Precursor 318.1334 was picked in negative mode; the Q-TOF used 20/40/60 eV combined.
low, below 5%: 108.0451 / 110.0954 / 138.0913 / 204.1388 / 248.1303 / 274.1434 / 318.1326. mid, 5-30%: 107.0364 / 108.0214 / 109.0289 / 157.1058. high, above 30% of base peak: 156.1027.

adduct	[M-H]-
formula	C17H21NO5
precursor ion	C17H20NO5-
smiles	O=C(O)CCC1CCCCN1C(=O)C1COc2ccccc2O1
